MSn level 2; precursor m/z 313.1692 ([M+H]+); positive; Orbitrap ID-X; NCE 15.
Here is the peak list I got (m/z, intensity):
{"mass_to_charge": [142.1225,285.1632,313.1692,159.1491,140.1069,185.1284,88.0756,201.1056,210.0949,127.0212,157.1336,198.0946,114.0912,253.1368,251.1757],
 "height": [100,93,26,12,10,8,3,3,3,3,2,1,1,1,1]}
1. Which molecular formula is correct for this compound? C14H24N4O2S
2. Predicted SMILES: CCCc1nnsc1C(=O)NC1CCN(CCOC)CC1
